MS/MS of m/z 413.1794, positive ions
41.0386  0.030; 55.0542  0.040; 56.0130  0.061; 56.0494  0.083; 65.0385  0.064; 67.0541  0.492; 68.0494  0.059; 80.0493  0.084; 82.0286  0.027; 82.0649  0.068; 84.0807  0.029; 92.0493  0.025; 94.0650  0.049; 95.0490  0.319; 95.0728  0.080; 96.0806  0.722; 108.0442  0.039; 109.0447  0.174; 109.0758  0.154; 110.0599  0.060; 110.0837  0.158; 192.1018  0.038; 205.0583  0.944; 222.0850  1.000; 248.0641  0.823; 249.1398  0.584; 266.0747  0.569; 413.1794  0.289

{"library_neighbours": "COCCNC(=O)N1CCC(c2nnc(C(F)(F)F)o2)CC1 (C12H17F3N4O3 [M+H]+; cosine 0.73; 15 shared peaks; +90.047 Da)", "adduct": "[M+H]+", "formula": "C19H23F3N4O3", "fragments": "248.0641 C9H9F3N3O2+, 222.0850 C8H11F3N3O+, 205.0583 C8H8F3N2O+, 110.0837 C6H10N2+, 109.0758 C6H9N2+, 96.0806 C6H10N+, 95.0490 C6H7O+, 67.0541 C5H7+", "groups": "urea; benzene ring; piperidine; trifluoromethyl", "smiles": "N(C(=O)N1CCC(c2nnc(C(F)(F)F)o2)CC1)c1ccc(OCCCC)cc1", "instrument": "Orbitrap ID-X, MSn scans merged into one pseudo-MS2", "collision_energy": "NCE 15/20/30/40/60 merged"}
